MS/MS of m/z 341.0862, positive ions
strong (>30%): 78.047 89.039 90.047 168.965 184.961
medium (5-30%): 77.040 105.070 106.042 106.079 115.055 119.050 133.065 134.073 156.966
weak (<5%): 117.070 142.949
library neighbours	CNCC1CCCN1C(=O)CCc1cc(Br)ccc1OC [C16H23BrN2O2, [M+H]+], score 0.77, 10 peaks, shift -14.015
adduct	[M+H]+
formula	C15H21BrN2O2
smiles	CCOc1ccc(Br)cc1CN(C(=O)C(C)N)C1CC1
name	(2R)-2-amino-N-[(5-bromo-2-ethoxyphenyl)methyl]-N-cyclopropylpropanamide
instrument	Bruker timsTOF Pro 2
collision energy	60 eV
ccs	171.4
